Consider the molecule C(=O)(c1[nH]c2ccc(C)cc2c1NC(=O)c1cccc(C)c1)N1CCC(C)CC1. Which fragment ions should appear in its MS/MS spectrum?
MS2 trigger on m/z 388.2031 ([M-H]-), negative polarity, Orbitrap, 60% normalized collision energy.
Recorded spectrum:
DOMINANT [30-100%]: 116.050 170.047 171.055 245.107 289.096 | INTERMEDIATE [5-30%]: 130.065 141.045 144.044 155.060 172.039 260.094 261.102 262.109 | MINOR [0-5%]: 41.998 143.060 173.047 233.107 244.099
